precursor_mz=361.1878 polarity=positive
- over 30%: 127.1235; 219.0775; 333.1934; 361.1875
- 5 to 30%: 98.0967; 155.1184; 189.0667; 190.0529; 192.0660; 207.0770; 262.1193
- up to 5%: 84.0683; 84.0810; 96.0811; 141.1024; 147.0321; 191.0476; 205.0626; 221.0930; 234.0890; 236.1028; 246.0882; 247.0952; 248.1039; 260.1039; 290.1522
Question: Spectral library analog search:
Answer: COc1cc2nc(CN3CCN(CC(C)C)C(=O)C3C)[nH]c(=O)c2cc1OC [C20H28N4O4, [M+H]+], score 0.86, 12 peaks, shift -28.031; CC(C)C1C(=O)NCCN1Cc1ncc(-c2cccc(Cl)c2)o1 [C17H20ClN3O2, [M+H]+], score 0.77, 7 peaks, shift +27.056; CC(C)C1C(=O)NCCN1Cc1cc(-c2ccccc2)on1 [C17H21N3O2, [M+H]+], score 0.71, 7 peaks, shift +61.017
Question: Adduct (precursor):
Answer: [M+H]+
Question: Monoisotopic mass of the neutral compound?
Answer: 360.1798
Question: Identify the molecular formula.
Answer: C18H24N4O4
Question: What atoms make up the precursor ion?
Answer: C18H25N4O4+
Question: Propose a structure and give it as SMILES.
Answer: COc1cc2nc(CN3CCNC(=O)C3C(C)C)[nH]c(=O)c2cc1OC
Question: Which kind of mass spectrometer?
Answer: Bruker timsTOF Pro 2
Question: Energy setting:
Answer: 20/40/60 eV combined
Question: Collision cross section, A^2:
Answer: 188.8
